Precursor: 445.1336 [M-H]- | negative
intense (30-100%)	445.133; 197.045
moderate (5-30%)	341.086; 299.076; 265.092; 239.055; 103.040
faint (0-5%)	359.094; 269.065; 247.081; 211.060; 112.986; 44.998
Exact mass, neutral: 446.1424
Formula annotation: C19H26O12
Precursor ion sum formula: C19H25O12-
Exercise: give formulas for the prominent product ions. 299.076 C13H15O8-; 265.092 C10H17O8-; 239.055 C11H11O6-; 197.045 C9H9O5-; 103.040 C4H7O3-
Into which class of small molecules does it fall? Phenylpropanoids and polyketides > Tannins > Hydrolyzable tannins
What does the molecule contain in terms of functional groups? carboxylic acid; ester; phenol; alcohol; methoxy; glycoside; benzene ring
Annotation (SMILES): COc1cc(C(=O)OCC2OC(OC(C)(C)C(=O)O)C(O)C(O)C2O)cc(OC)c1O
Instrument: Orbitrap ID-X
Energy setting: NCE 20
